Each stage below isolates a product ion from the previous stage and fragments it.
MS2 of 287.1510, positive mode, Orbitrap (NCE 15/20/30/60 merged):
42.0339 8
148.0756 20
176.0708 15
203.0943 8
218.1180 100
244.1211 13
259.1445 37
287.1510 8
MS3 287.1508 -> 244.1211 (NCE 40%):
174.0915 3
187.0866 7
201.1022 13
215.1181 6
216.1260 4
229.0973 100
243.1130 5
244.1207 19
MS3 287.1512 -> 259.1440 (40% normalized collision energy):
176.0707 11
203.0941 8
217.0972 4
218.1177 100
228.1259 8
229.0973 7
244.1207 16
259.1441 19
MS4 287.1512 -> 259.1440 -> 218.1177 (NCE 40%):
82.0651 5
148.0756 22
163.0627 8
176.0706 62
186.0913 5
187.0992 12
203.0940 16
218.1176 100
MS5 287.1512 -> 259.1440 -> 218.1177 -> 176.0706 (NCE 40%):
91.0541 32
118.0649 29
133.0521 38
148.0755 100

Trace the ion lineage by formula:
C15H19N4O2+ -(CH3N2)-> C14H16N2O2+
C15H19N4O2+ -(N2)-> C15H19N2O2+ -(C2H3N)-> C13H16NO2+ -(C3H6)-> C10H10NO2+
ADDUCT: [M+H]+
FORMULA: C15H18N4O2
SMILES: COc1ccc2c(c1)CCCCN2C(=O)c1cn(C)nn1
NAME: 7-methoxy-1-(1-methyl-1H-1,2,3-triazole-4-carbonyl)-2,3,4,5-tetrahydro-1H-1-benzazepine
